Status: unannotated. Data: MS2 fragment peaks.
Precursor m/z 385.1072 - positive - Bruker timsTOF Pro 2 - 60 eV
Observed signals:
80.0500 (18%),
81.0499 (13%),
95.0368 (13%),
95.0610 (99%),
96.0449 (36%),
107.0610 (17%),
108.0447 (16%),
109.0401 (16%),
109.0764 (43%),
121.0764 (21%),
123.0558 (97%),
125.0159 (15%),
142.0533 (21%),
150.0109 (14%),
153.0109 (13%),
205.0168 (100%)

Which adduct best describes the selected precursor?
[M+H]+
Molecular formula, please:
C19H17ClN4O3
Deduced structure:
Cc1cc(Cl)cc2cc(-c3noc(C4CCOC4c4ccnn4C)n3)oc12
